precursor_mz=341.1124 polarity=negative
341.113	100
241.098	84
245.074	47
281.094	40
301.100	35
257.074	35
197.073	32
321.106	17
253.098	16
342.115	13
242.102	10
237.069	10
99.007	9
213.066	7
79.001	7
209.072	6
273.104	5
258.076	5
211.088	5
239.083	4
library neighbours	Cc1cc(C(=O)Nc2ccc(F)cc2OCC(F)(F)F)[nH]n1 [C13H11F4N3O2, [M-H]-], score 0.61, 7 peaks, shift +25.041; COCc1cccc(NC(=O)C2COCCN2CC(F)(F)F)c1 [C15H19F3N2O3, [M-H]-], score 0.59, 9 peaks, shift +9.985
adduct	[M-H]-
candidate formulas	C16H17F3N2O3 (+1.6 ppm), C14H22F3O4P (-3.2 ppm), C21H23ClS (-3.6 ppm), C11H24ClN4O4P (-7.9 ppm); 75 CHNOPSFCl formulas within 10 ppm
formula	C16H17F3N2O3
precursor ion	C16H16F3N2O3-
neutral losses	FH (hydrogen fluoride) to 321.106
smiles	COc1cc(CNC(=O)C(C)OCC(F)(F)F)c2ccccc2n1
instrument	Bruker timsTOF Pro 2
collision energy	20 eV
ccs	179.4
